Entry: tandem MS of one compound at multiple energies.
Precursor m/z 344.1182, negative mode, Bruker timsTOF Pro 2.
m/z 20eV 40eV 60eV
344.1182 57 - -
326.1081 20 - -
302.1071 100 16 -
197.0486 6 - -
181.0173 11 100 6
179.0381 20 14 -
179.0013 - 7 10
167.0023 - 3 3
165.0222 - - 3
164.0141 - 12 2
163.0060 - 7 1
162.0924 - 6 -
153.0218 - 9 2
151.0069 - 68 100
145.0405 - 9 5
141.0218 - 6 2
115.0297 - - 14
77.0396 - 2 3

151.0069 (C7H4ClN2-) becomes the base peak at high energy, while 302.1071 (C16H17ClN3O-) holds that role at low energy.
1. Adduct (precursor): [M-H]-
2. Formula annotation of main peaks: 326.1081 C18H17ClN3O-; 302.1071 C16H17ClN3O-; 181.0173 C8H6ClN2O-; 179.0381 C9H8ClN2-; 179.0013 C8H4ClN2O-; 151.0069 C7H4ClN2-; 115.0297 C7H3N2-
3. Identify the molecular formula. C18H20ClN3O2
4. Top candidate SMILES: CC(=O)Nc1ccc(Cl)cc1NCC(=O)NC(C)c1ccccc1
5. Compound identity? 2-[(5-chloro-2-acetamidophenyl)amino]-N-(1-phenylethyl)acetamide
